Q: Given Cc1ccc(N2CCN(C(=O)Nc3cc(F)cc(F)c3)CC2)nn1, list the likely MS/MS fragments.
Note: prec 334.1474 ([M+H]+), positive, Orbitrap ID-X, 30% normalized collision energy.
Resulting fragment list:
136.087;17% [C7H10N3+],162.103;5% [C9H12N3+],177.077;4% [C8H9N4O+],179.129;100% [C9H15N4+],205.109;42% [C10H13N4O+],334.147;4% [C16H18F2N5O+]
